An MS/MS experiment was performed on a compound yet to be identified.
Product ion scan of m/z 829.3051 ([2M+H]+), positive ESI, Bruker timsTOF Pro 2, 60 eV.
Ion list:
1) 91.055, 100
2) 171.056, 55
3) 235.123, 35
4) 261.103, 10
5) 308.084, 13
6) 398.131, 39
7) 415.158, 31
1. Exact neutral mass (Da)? 414.1492
2. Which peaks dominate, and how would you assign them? 235.123 C16H15N2+
3. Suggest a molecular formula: C24H19FN4O2
4. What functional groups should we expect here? amide; benzene ring; pyrazole; aryl fluoride
5. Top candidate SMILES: NC(=O)c1cc(NC(=O)c2cn(Cc3ccccc3)nc2-c2ccccc2)ccc1F
6. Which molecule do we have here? 1-benzyl-N-(3-carbamoyl-4-fluorophenyl)-3-phenyl-1H-pyrazole-4-carboxamide
